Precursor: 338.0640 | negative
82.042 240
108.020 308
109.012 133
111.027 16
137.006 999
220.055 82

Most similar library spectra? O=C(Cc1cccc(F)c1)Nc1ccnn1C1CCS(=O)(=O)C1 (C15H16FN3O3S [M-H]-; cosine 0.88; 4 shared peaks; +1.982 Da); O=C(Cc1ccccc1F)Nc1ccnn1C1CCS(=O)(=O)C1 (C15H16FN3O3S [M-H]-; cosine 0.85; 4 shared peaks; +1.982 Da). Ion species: [M-H]-. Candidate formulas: C14H17N3O3S2 (+0.4 ppm), C14H15ClFN5S (-2.3 ppm), C8H14ClF4N5O3 (-2.5 ppm), C13H20Cl2FN3S (-7.7 ppm), C14H9F4N5O (-9.0 ppm); 91 CHNOPSFCl formulas within 10 ppm. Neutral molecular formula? C14H17N3O3S2. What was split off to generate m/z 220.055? C4H6O2S. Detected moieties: amide, sulfone, thiophene, pyrazole. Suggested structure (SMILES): Cc1ccc(CC(=O)Nc2ccnn2C2CCS(=O)(=O)C2)s1. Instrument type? Bruker timsTOF Pro 2. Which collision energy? 40 eV. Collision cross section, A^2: 252.7.
